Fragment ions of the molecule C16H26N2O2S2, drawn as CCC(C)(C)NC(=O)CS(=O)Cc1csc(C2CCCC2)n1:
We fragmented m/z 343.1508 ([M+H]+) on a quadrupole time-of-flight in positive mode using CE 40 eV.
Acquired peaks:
S (30-100%)	166.069, 167.077
M (5-30%)	70.995, 96.082, 168.065
W (0-5%)	98.007, 169.073
Ion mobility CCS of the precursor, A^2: 181.2
